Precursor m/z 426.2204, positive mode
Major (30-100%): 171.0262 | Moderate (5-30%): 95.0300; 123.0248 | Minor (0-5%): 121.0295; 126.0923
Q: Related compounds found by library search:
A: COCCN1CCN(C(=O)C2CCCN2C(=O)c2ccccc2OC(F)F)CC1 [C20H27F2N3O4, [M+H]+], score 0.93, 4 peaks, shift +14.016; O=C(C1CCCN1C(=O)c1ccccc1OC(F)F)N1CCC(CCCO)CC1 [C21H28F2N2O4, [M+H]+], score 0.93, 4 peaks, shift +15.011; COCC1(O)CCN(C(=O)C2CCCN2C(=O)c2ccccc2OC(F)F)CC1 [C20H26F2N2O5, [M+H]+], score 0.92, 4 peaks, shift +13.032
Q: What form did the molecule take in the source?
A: [M+H]+
Q: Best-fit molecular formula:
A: C21H29F2N3O4
Q: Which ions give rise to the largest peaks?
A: 171.0262 C8H5F2O2+
Q: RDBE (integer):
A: 8
Q: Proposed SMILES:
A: CC1(C)CN(C(=O)C2CCCN2C(=O)c2ccccc2OC(F)F)CCN1CCO
Q: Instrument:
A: Bruker timsTOF Pro 2
Q: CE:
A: 60 eV
Q: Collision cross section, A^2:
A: 190.1
